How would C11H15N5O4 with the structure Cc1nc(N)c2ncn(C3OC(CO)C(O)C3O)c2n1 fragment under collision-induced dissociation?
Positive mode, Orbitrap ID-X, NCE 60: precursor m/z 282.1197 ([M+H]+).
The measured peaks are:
30-100%: 150.0773 [C6H8N5+]
5-30%: 133.0507 [C6H5N4+]
0-5%: 108.0554
